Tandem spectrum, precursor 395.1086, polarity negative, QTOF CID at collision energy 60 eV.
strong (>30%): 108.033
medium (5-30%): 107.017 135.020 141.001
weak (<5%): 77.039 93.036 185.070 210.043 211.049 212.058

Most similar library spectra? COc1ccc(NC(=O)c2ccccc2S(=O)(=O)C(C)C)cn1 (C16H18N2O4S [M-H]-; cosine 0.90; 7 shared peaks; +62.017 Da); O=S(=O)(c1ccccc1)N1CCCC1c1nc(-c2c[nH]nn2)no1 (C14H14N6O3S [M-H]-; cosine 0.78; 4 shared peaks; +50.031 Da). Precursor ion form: [M-H]-. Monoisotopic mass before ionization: 396.1144. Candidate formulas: C13H17ClN10O3 (-3.8 ppm), C21H20N2O4S (+3.8 ppm), C15H20ClF3N4O3 (-4.4 ppm), C17H20F4O6 (-9.4 ppm); 183 CHNOPSFCl formulas within 10 ppm. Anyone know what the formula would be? C21H20N2O4S. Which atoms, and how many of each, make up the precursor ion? C21H19N2O4S-. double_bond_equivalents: 13. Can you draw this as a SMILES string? CC(C)S(=O)(=O)c1ccccc1C(=O)Nc1ccc(Oc2ccccc2)cn1.
